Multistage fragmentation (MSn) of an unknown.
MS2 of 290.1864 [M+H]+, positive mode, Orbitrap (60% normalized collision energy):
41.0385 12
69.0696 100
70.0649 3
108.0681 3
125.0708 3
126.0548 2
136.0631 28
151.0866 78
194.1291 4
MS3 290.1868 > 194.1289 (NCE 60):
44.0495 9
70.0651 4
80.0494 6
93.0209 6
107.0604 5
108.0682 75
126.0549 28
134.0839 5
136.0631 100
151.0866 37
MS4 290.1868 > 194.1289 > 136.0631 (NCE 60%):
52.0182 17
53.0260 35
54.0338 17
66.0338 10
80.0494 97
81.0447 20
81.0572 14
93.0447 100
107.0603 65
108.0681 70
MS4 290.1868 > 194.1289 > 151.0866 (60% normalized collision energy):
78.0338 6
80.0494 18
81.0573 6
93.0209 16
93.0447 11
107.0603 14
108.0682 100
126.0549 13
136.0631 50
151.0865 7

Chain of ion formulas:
C16H24N3O2+ -(C6H8O)-> C10H16N3O+ -(C3H8N)-> C7H8N2O+
C16H24N3O2+ -(C6H8O)-> C10H16N3O+ -(C2H5N)-> C8H11N2O+
What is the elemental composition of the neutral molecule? C16H23N3O2
In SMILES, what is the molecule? COc1ccc(N2CCN(C(=O)C3CCCC3)CC2)nc1
